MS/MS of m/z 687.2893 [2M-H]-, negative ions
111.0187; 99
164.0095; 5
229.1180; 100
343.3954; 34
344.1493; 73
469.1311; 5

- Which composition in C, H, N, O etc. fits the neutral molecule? C17H20N4O4
- Formula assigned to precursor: C34H39N8O8-
- Annotated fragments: 111.0187 C4H3N2O2-
- Translate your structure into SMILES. CC1(C(=O)NCCc2nc(=O)o[nH]2)CCCN1C(=O)c1ccccc1
- Instrument: Bruker timsTOF Pro 2
- Collision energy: 60 eV
- Collision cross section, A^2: 253.4
